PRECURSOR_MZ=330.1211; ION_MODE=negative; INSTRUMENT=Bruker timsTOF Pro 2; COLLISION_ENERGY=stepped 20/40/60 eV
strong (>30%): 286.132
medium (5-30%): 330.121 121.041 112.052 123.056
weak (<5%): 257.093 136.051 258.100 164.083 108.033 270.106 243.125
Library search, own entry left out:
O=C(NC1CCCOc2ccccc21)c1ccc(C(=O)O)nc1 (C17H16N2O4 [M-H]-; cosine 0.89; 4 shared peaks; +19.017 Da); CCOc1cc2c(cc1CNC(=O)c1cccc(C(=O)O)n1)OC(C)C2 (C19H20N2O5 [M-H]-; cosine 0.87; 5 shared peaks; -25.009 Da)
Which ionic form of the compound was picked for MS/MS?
[M-H]-
Which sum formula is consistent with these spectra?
C15H17N5O4
Main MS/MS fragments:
286.132 C14H16N5O2-; 121.041 C6H5N2O-; 112.052 C4H6N3O-
Putative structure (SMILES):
C1CCn2nc(COC)nc2C1NC(=O)c1ccc(C(=O)O)cn1
